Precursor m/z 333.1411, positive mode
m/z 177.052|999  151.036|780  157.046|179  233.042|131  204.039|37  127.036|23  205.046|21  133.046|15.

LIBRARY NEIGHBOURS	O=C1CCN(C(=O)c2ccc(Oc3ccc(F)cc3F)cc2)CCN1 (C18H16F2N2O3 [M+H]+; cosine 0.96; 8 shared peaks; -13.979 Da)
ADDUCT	[M+H]+
NEUTRAL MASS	332.1336
CANDIDATE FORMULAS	C18H18F2N2O2 (+0.6 ppm), C14H25N2O3PS (+4.4 ppm), C13H18F6N2O (+4.5 ppm), C17H23ClF2O2 (-4.9 ppm); 62 CHNOPSFCl formulas within 10 ppm
FORMULA	C18H18F2N2O2
FRAGMENTS	233.042 C13H7F2O2+, 204.039 C12H6F2O+, 177.052 C11H7F2+
GROUPS	amide, secondary amine, benzene ring, aryl fluoride
SMILES	O=C(c1ccc(Oc2ccc(F)cc2F)cc1)N1CCCNCC1
INSTRUMENT	Bruker timsTOF Pro 2
COLLISION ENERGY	60 eV
CCS	184.7
